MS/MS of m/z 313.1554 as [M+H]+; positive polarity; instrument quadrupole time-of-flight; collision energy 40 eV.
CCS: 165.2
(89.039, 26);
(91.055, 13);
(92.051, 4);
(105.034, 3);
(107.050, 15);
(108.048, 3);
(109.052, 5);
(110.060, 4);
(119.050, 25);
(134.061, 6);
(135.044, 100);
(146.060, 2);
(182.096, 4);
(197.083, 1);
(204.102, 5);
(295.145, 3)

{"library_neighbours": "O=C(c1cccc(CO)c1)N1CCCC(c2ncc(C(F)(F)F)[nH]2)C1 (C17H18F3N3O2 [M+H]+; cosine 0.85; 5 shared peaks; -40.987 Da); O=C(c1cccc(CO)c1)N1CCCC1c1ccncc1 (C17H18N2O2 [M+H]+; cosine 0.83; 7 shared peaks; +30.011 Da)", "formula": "C18H20N2O3", "diagnostic_ions": "105.034 = benzoyl; 91.055 = benzyl/tropylium", "rdbe": "10", "groups": "amide, alcohol, benzene ring, pyridine, pyrrolidine", "smiles": "O=C(c1cccc(CO)c1)N1CCC(OCc2ccncc2)C1"}
